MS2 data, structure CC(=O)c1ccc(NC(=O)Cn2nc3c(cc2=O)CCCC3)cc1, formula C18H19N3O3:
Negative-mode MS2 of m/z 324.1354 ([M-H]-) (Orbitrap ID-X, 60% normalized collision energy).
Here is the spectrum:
41.998  0.261 = CNO-; 108.045  0.227; 110.024  0.091; 134.060  0.575 = C8H8NO-; 135.068  1.000 = C8H9NO-; 136.076  0.733 = C8H10NO-; 148.040  0.099 = C8H6NO2-; 149.047  0.387 = C8H7NO2-; 149.071  0.173 = C8H9N2O-; 150.055  0.237 = C8H8NO2-; 163.087  0.140 = C9H11N2O-
